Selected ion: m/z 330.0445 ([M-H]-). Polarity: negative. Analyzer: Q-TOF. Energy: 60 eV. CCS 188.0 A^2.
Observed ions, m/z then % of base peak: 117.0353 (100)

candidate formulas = C16H13NO5S (+1.0 ppm), C18H10N3O2P (+2.2 ppm), C17H15ClNO2P (-3.4 ppm), C10H15F2NO7S (-5.9 ppm); 83 CHNOPSFCl formulas within 10 ppm
formula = C16H13NO5S
precursor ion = C16H12NO5S-
groups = carboxylic acid, aniline nitrogen, sulfonamide, benzene ring, furan
smiles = c12ccccc1oc(S(=O)(=O)N(C)c1ccc(C(=O)O)cc1)c2
